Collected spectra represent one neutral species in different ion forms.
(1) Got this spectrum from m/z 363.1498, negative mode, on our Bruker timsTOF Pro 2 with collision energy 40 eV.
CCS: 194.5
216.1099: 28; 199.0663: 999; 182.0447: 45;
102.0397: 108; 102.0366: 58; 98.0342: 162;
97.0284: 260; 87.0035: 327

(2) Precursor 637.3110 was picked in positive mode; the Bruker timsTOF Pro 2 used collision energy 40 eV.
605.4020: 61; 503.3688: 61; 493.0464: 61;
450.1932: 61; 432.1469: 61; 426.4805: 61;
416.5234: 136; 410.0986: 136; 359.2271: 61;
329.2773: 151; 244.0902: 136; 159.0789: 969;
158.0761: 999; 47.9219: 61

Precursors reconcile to 318.1516 from 363.1498 as [M+HCOO]-; 318.1519 from 637.3110 as [2M+H]+.
Formula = C16H22N4OS
Fragments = from the [2M+H]+ precursor, 158.0761 C6H12N3S+
Smiles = Cc1ccccc1CCNC(=O)NCc1nnc(C(C)C)s1
